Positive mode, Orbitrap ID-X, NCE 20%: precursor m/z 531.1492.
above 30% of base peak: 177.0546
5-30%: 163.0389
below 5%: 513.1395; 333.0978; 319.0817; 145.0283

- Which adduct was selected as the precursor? [M+H]+
- What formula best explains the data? C26H26O12
- MS2 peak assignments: 177.0546 C10H9O3+; 163.0389 C9H7O3+
- Any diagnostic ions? 163.0389 = caffeoyl acylium
- So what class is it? Organic oxygen compounds > Organooxygen compounds > Alcohols and polyols
- Structure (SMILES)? COc1ccc(C=CC(=O)OC2C(O)CC(O)(C(=O)O)CC2OC(=O)C=Cc2ccc(O)c(O)c2)cc1O
